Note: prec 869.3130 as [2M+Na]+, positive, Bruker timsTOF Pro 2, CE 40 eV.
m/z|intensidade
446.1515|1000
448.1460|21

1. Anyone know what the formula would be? C23H25N3O3S
2. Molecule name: 2-methyl-4-[4-(4-methylbenzenesulfonyl)-1,4-diazepane-1-carbonyl]quinoline
3. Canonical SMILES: Cc1ccc(S(=O)(=O)N2CCCN(C(=O)c3cc(C)nc4ccccc34)CC2)cc1
